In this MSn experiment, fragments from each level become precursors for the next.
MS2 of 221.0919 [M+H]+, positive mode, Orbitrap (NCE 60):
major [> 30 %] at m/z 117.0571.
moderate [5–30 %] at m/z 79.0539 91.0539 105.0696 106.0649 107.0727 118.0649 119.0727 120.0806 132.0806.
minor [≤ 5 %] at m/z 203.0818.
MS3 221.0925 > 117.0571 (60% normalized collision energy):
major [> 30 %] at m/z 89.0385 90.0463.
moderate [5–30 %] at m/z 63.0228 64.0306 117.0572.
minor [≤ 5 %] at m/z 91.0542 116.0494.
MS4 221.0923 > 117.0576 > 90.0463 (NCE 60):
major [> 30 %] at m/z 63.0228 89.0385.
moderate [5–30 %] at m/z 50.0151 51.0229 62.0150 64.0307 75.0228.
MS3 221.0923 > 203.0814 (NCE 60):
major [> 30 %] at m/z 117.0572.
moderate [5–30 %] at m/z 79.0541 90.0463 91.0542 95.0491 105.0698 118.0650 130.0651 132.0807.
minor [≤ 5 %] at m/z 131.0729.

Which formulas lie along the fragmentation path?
C11H13N2O3+ -(C3H6NO3)-> C8H7N+ -(CHN)-> C7H6+
C11H13N2O3+ -(H2O)-> C11H11N2O2+
1. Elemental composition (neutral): C11H12N2O3
2. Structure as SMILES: Cc1c(C(=O)O)cccc1N1CCNC1=O
